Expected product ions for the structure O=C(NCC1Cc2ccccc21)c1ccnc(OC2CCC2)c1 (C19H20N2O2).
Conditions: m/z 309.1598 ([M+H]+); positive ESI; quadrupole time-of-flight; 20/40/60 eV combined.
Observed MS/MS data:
309.1608 = 0.184; 255.1134 = 1.000; 227.1187 = 0.056; 210.0925 = 0.064; 198.0925 = 0.029; 170.0970 = 0.038; 169.0666 = 0.041; 141.0708 = 0.042; 129.0703 = 0.026; 122.0247 = 0.221; 117.0701 = 0.104; 115.0548 = 0.067; 95.0368 = 0.105; 94.0294 = 0.086; 91.0547 = 0.037
